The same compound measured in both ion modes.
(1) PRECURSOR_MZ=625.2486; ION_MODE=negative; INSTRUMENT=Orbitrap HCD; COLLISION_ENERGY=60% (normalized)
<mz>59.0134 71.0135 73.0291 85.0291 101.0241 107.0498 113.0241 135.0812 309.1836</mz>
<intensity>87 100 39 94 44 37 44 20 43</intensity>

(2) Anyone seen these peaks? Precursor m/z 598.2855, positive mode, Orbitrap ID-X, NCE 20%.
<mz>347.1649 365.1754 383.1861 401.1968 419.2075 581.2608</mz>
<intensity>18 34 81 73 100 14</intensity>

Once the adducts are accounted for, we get 580.2504 from 625.2486 as [M+HCOO]-; 580.2517 from 598.2855 as [M+NH4]+.
Which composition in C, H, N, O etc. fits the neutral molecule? C29H40O12. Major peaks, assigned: from the [M+HCOO]- precursor, 113.0241 C5H5O3-; 101.0241 C4H5O3-; 85.0291 C4H5O2-; 71.0135 C3H3O2-; 59.0134 C2H3O2-. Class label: Steroidal glycosides. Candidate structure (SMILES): CC12CCC3C(CCC4(OC5OC(CO)C(O)C(O)C5O)C5OC5CCC34O)C1(O)CC(O)C2c1ccc(=O)oc1.
